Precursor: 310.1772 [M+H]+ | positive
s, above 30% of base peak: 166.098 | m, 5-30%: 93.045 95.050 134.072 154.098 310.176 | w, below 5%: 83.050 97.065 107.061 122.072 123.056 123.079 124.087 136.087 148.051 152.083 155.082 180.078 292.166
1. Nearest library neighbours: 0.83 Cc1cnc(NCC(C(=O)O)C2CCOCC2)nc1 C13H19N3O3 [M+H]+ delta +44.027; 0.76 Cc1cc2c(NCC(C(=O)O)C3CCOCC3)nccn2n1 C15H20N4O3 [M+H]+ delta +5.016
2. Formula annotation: C15H23N3O4
3. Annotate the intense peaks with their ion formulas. 166.098 C8H12N3O+, 154.098 C7H12N3O+, 134.072 C7H8N3+, 95.050 C6H7O+, 93.045 C5H5N2+
4. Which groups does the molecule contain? carboxylic acid, methoxy, pyrimidine
5. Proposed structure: COCc1nc(C)cc(NCC(C(=O)O)C2CCOCC2)n1
6. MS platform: Bruker timsTOF Pro 2
7. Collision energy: 40 eV
